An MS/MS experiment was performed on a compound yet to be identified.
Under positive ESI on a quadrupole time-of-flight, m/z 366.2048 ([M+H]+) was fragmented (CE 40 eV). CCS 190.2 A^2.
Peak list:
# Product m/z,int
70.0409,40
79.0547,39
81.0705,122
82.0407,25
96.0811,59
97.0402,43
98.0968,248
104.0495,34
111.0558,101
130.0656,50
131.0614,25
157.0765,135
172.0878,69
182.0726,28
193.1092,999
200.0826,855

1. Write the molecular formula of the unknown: C19H23N7O
2. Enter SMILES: Cc1nn(-c2ccccc2)cc1NC(=O)N1CCCC(Cn2ccnn2)C1
